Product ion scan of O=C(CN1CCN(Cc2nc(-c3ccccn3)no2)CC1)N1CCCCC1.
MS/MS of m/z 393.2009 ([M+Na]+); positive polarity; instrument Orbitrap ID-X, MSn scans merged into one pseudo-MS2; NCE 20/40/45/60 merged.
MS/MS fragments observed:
42.0339 19 C2H4N+
68.0494 5 C4H6N+
70.0650 13 C4H8N+
82.0650 23 C5H8N+
83.0603 9 C4H7N2+
84.0806 5 C5H10N+
86.0962 6 C5H12N+
97.0758 7 C5H9N2+
98.0837 25 C5H10N2+
98.0962 16 C6H12N+
111.0915 100 C6H11N2+
113.1072 10 C6H13N2+
139.0865 13 C7H11N2O+
167.1179 5 C9H15N2O+
224.1759 60 C12H22N3O+
393.2009 52 C19H26N6NaO2+
